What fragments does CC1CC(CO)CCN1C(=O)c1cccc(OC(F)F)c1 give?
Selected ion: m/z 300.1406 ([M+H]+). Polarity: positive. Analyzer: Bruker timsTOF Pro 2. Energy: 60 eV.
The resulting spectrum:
>30%	95.030	143.031 [C7H5F2O+]	171.029
5-30%	74.016	75.024	92.027	115.036 [C6H5F2+]
